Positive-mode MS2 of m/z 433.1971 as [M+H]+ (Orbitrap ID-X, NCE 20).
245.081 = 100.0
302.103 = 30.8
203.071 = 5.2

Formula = C22H28N2O7
Precursor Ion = C22H29N2O7+
Rdbe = 10
Smiles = Cc1c(CCC(=O)NCC(=O)NC(CC(C)C)C(=O)O)c(=O)oc2c(C)c(O)ccc12
Name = EiM07-28458
